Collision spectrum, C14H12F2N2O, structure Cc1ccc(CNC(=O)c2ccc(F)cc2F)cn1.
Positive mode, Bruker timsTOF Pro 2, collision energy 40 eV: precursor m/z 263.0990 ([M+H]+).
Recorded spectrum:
77.039   0.08, 79.055   0.05, 94.066   0.05, 106.066   0.48, 113.021   0.12, 121.077   0.05, 141.015   1.00, 245.090   0.09, 263.101   0.09
Ion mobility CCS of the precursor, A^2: 159.9
